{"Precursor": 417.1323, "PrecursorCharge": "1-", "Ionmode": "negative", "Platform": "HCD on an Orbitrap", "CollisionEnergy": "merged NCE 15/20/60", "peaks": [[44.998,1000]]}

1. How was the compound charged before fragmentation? [M+HCOO]-
2. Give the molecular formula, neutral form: C19H21ClN4O2
3. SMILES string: CNC(=O)C1CCN(C(=O)c2cc(C)nc(-c3ccc(Cl)cc3)n2)CC1
